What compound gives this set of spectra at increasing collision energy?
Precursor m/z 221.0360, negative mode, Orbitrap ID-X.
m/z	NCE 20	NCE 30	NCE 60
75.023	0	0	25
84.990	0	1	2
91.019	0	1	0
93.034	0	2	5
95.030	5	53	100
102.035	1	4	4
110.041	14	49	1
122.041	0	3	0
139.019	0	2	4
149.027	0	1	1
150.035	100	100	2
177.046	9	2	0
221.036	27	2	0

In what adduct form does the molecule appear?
[M-H]-
Which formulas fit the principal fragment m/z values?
95.030 C6H4F-; 75.023 C6H3-
Top-ranked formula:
C10H7FN2O3
Structure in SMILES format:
O=C(O)c1nn(-c2cccc(F)c2)cc1O
